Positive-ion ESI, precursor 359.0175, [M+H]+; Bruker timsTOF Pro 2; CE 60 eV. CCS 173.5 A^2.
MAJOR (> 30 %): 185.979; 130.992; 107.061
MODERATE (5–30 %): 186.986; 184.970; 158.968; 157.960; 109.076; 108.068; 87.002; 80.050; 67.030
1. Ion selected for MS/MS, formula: C12H16BrN4O2S+
2. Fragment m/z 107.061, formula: C6H7N2+
3. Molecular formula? C12H15BrN4O2S
4. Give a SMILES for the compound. Cc1cc(Br)cnc1NS(=O)(=O)c1cn(C(C)C)cn1
